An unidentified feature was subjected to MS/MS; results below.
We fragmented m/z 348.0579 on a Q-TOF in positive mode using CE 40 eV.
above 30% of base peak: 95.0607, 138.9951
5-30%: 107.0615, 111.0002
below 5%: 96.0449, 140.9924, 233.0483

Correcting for [M+H]+, the parent compound comes out at 348.0579 - 1.0073 = 347.0506 Da.
Accurate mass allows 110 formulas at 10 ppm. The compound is C16H14ClN3O2S (+3.2 ppm, 11 rings plus double bonds).
Key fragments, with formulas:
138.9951 C7H4ClO+, loss of C9H11N3OS
111.0002 C6H4Cl+, loss of C10H11N3O2S
95.0607 C5H7N2+, loss of C11H8ClNO2S
Observed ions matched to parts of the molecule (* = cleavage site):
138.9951 *C(=O)c1ccc(Cl)cc1
111.0002 *c1ccc(Cl)cc1
95.0607 *Nc1ccncc1
It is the C16H14ClN3O2S compound drawn as O=C(Nc1ccncc1)C1CSCN1C(=O)c1ccc(Cl)cc1.
Because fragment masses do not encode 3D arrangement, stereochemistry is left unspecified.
